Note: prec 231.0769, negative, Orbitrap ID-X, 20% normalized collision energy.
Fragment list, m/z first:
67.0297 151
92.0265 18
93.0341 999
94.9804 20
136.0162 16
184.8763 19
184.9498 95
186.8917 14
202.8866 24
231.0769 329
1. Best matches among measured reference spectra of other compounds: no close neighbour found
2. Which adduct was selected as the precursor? [M-H]-
3. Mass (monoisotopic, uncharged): 232.0848
4. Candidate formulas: C9H16ClF3O (0.0 ppm), C7H13ClN6O (+1.0 ppm), C6H13N6O2P (+1.8 ppm), C12H12N2O3 (-2.7 ppm); 8 CHNOPSFCl formulas within 5 ppm
5. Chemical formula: C12H12N2O3
6. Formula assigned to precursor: C12H11N2O3-
7. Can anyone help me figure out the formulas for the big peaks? 93.0341 C6H5O-; 67.0297 C3H3N2-
8. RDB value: 8
9. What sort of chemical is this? Benzene and substituted derivatives / Benzoic acids and derivatives
10. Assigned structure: O=C(O)c1ccc(OCCn2ccnc2)cc1
11. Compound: Dazoxiben
